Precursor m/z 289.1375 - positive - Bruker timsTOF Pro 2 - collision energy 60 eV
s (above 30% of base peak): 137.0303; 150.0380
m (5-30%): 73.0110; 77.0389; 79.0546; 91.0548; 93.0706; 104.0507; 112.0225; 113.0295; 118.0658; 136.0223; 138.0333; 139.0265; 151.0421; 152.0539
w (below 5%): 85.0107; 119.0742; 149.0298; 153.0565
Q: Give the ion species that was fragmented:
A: [M+H]+
Q: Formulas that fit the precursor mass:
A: C16H20N2OS (+2.0 ppm), C14H25O2PS (-3.7 ppm), C9H17FN8S (+7.4 ppm); 30 CHNOPSFCl formulas within 10 ppm
Q: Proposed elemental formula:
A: C16H20N2OS
Q: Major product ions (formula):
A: 152.0539 C8H10NS+, 150.0380 C8H8NS+, 137.0303 C7H7NS+
Q: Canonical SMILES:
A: Cc1cnc(C(NC(=O)C2CC3C=CC2C3)C2CC2)s1
